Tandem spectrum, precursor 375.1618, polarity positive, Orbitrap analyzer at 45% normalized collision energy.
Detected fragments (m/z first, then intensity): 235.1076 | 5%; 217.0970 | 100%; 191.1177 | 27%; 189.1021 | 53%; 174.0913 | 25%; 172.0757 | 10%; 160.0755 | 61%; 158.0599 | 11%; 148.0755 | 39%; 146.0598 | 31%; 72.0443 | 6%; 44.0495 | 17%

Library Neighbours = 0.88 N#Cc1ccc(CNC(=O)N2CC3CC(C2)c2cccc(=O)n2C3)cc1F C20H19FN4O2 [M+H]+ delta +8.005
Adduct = [M+H]+
Candidate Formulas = C13H22N6O7 (-1.3 ppm), C12H17F3N10O (+1.7 ppm), C19H20F2N4O2 (-2.4 ppm), C12H25F2N4O5P (+3.9 ppm), C12H20F2N10S (-4.3 ppm); 53 CHNOPSFCl formulas within 5 ppm
Formula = C19H20F2N4O2
Smiles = CC(NC(=O)N1CC2CC(C1)c1cccc(=O)n1C2)c1c(F)cncc1F
